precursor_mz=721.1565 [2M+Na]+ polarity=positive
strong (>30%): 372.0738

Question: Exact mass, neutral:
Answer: 349.0838
Question: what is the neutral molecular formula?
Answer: C17H11F4N3O
Question: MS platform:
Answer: Bruker timsTOF Pro 2
Question: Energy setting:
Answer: 20 eV
Question: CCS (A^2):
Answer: 243.7
